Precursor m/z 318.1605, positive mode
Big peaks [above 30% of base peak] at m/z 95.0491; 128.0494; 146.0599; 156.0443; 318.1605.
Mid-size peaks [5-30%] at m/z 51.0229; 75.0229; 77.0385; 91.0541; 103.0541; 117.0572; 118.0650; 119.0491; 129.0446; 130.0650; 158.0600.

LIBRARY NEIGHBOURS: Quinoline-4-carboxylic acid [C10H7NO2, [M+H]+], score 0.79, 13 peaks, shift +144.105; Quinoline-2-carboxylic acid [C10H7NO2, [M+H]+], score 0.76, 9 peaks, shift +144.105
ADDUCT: [M+H]+
FORMULA: C20H19N3O
DIAGNOSTIC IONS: 77.0385 = phenyl
SMILES: O=C(c1cncc2ccccc12)N1CCN(c2ccccc2)CC1
INSTRUMENT: Orbitrap ID-X, MSn scans merged into one pseudo-MS2
COLLISION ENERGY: stepped or merged NCE 20/40/45/60
